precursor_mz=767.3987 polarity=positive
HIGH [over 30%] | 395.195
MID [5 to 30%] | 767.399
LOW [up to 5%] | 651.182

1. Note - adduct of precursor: [2M+Na]+
2. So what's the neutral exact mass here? 372.2049
3. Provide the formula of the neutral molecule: C21H28N2O4
4. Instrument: Bruker timsTOF Pro 2
5. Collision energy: 20 eV
6. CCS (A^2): 273.0
